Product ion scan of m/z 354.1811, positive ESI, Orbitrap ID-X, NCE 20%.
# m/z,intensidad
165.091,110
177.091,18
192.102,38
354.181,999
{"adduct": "[M+H]+", "formula": "C20H23N3O3", "fragments": "192.102 C11H14NO2+; 165.091 C10H13O2+", "groups": "amide; methoxy; benzene ring", "smiles": "COc1cc2c(cc1OC)CN(C(=O)c1cc3c(nn1)CCCC3)CC2"}
